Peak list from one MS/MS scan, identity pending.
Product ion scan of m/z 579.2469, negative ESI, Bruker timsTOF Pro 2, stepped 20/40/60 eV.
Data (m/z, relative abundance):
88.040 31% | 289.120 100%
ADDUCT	[2M-H]-
FORMULA	C15H18N2O4
SMILES	C1CCN(c2ccc(CC(=O)NC(C)C(=O)O)cc2)C1=O
